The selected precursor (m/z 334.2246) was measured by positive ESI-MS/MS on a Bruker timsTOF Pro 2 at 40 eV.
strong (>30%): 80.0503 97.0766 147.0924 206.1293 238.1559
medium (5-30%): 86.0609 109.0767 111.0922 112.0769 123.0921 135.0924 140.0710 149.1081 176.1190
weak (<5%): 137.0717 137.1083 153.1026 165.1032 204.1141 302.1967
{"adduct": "[M+H]+", "formula": "C17H27N5O2", "smiles": "CCN(CCC#N)C(=O)CN1CC(OC)CC1c1nc(C)c(C)[nH]1", "name": "N-(2-cyanoethyl)-2-[(2S,4R)-2-(4,5-dimethyl-1H-imidazol-2-yl)-4-methoxypyrrolidin-1-yl]-N-ethylacetamide"}
